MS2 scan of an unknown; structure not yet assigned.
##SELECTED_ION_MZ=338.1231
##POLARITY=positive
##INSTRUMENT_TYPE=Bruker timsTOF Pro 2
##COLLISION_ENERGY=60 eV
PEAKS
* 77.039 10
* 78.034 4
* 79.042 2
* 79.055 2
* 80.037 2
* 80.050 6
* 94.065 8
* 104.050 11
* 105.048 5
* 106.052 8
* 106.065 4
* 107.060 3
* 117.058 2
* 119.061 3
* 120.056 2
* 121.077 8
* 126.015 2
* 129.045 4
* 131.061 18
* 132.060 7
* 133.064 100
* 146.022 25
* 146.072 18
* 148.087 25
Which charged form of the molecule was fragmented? [M+H]+. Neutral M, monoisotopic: 337.1150. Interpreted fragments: 148.087 C8H10N3+, 146.072 C8H8N3+, 146.022 C6H3F3N+, 131.061 C8H7N2+, 121.077 C7H9N2+, 104.050 C7H6N+, 80.050 C5H6N+, 78.034 C5H4N+. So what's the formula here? C15H14F3N5O. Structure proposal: Nc1ccc(C2CCCN2C(=O)c2ccc(C(F)(F)F)cn2)nn1.
